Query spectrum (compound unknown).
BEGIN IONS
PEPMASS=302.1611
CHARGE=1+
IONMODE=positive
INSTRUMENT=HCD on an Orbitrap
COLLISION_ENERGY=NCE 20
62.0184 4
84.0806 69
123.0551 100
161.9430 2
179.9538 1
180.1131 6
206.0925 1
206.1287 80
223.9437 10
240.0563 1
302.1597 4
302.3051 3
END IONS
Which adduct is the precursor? [M+H]+
Formula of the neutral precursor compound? C15H19N5O2
Structure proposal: Cc1n[nH]c(C)c1C(=O)N1CCCC(Oc2cnccn2)C1
